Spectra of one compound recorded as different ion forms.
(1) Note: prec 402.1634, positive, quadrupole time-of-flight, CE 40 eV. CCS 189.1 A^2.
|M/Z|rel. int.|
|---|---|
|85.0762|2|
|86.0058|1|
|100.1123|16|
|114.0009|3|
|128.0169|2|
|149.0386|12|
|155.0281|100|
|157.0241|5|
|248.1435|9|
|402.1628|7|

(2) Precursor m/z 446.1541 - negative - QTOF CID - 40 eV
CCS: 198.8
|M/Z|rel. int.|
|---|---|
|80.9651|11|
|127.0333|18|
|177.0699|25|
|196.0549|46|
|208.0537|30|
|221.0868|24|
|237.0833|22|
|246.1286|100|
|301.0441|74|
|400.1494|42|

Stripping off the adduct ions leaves 401.1561 from 402.1634 as [M+H]+, 401.1559 from 446.1541 as [M+HCOO]-.
Formula: C16H27N5O3S2
Fragments: from the [M+HCOO]- precursor, 400.1494 C16H26N5O3S2-, 301.0441 C10H13N4O3S2-, 246.1286 C10H20N3O2S-, 208.0537 C9H10N3OS-, 196.0549 C8H10N3OS-
Smiles: CNc1snc(C)c1C(=O)N1CCN(S(=O)(=O)N2CCCCCC2)CC1
